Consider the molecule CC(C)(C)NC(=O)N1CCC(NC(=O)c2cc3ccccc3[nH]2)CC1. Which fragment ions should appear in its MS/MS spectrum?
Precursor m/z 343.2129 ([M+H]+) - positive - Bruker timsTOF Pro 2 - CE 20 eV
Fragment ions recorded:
mz,intensity
343.214,73
287.151,279
270.124,761
244.145,999
227.119,23
153.067,32
144.045,321
127.088,23
84.082,50
CCS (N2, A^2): 188.3
